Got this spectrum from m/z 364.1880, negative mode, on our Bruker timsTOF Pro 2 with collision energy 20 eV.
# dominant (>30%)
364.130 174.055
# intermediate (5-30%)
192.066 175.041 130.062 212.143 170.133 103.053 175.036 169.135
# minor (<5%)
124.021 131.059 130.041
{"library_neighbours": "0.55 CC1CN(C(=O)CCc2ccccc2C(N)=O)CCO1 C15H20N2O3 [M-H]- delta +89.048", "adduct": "[M+HCOO]-", "candidate_formulas": "C17H25N3O3 (+0.6 ppm), C11H26N7O2P (+3.9 ppm), C12H25F4N3O2 (+4.7 ppm); 16 CHNOPSFCl formulas within 10 ppm", "formula": "C17H25N3O3", "smiles": "c12ccccc1OCC(C)N(C(=O)C(NC(N)=O)C(C)CC)C2"}
